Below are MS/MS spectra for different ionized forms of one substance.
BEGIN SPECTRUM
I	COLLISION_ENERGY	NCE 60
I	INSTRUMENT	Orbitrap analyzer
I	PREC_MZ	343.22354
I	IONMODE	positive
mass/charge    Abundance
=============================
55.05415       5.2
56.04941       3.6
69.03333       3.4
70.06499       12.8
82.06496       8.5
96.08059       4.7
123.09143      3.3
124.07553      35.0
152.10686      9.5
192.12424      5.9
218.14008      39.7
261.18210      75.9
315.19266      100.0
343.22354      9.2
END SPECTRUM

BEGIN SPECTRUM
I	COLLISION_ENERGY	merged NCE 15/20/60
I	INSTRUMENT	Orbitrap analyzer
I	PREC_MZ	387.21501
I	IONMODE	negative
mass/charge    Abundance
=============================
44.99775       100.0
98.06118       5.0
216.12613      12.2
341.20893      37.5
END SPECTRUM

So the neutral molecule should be 342.2163 from 343.22354 as [M+H]+; 342.2168 from 387.21501 as [M+HCOO]-.
Formula	C18H26N6O
Fragments	from the [M+H]+ precursor, 315.19266 C16H23N6O+; 261.18210 C13H21N6+; 218.14008 C11H16N5+; 124.07553 C7H10NO+; 70.06499 C4H8N+
Name	1-CYCLOBUTANECARBONYL-4-{3-METHYL-5-PROPYL-[1,2,4]TRIAZOLO[4,3-A]PYRIMIDIN-7-YL}PIPERAZINE
Smiles	CCCc1cc(N2CCN(C(=O)C3CCC3)CC2)nc2nnc(C)n12
